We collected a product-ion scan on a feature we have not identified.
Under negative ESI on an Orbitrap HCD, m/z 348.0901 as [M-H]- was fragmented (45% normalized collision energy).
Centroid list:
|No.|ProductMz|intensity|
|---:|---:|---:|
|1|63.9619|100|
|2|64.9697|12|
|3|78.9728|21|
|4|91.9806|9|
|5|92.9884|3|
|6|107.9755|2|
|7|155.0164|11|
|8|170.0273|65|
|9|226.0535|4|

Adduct [M-H]- -> M = 348.0901 + 1.0073 = 349.0974 Da
5 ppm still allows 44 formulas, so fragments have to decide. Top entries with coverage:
C11H20N5O4PS 0.0 ppm, 100%
C12H20ClN5O3S -0.5 ppm, 100%
C17H19NO5S -2.9 ppm, 100%
Result: C17H19NO5S (-2.9 ppm, RDBE 9). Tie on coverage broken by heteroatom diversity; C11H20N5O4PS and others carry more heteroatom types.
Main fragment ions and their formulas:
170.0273 C7H8NO2S-, loss of C10H10O3
155.0164 C7H7O2S-, loss of C10H11NO3
78.9728 HNO2S-, loss of C17H17O3
64.9697 HO2S-, loss of C17H17NO3
63.9619 O2S-, loss of C17H18NO3
Fragments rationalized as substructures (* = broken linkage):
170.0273 *NS(=O)(=O)Cc1ccccc1
155.0164 *S(=O)(=O)Cc1ccccc1
78.9728 *NS(*)(=O)=O
Verdict: CC(O)(CNS(=O)(=O)Cc1ccccc1)c1ccc2c(c1)OCO2 (formula C17H19NO5S).
